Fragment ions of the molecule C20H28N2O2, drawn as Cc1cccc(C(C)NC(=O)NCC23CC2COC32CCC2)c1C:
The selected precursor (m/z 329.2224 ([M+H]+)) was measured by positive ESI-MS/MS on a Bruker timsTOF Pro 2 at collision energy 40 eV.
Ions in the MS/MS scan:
# low abundance
79.0548 / 81.0705 / 94.0675 / 107.0866 / 115.0554 / 118.0784
# less abundant
91.0551 / 93.0706 / 105.0709 / 108.0817 / 117.0707 / 119.0865 / 131.0866 / 136.1129
# abundant
133.1022
